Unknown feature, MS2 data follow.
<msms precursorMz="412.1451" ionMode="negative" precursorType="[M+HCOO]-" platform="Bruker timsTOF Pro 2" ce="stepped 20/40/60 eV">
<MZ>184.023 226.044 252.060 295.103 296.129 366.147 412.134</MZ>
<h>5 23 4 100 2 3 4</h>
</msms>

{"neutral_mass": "367.1467", "precursor_ion": "C20H22N5O3S-", "fragments": "295.103 C16H15N4S-, 252.060 C14H10N3S-, 226.044 C12H8N3S-", "formula": "C19H21N5OS", "rdbe": "12", "groups": "urea; benzene ring; piperazine; thiophene; pyrimidine", "smiles": "CCNC(=O)N1CCN(c2ncnc3sc(-c4ccccc4)cc23)CC1"}
